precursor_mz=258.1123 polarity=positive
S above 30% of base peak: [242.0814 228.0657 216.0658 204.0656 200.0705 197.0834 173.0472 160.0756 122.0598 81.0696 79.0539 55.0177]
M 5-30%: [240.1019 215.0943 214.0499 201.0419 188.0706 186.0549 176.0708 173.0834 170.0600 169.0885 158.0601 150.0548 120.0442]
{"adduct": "[M+H]+", "neutral_mass": "257.1052", "formula": "C15H15NO3", "fragments": "242.0814 C14H12NO3+; 228.0657 C13H10NO3+; 216.0658 C12H10NO3+; 200.0705 C12H10NO2+; 197.0834 C13H11NO+; 173.0834 C11H11NO+; 173.0472 C10H7NO2+; 55.0177 C3H3O+", "rdbe": "9", "smiles": "COc1ccc2[nH]c(=O)c3c(c2c1)OC(C)(C)C=C3", "name": "Haplamine", "instrument": "Orbitrap ID-X", "collision_energy": "NCE 60%"}
